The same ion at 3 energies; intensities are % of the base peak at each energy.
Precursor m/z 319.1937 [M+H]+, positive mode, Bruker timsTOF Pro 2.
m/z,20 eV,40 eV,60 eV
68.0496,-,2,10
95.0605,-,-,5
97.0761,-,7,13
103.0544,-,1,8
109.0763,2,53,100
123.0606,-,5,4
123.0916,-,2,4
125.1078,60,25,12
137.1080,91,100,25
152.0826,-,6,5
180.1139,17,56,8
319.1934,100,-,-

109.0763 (C6H9N2+) becomes the base peak at high energy, while 319.1934 (C17H24FN4O+) holds that role at low energy.
Question: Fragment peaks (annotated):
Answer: 180.1139 C9H14N3O+; 125.1078 C7H13N2+; 109.0763 C6H9N2+; 97.0761 C5H9N2+
Question: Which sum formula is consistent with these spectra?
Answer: C17H23FN4O
Question: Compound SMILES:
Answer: O=C(NCc1c(C)nn(CC)c1C)NC(C)c1ccc(F)cc1
